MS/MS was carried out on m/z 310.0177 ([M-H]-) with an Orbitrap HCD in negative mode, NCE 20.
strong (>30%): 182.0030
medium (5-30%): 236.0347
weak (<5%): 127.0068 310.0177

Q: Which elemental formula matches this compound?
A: C11H10ClN5O2S
Q: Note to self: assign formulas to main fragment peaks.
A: 182.0030 C6H4N3O2S-
Q: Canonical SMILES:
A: N(C(=O)CSc1nc(=O)c(C)n[nH]1)c1ccc(Cl)cn1
